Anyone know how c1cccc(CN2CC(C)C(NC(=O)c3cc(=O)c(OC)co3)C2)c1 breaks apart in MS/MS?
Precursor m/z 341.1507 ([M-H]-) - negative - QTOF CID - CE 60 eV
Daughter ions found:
m/z	rel. int.	ion
125.024	0.07	C6H5O3-
110.001	0.45	C5H2O3-
82.006	1.00	C4H2O2-
Ion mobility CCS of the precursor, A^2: 192.2
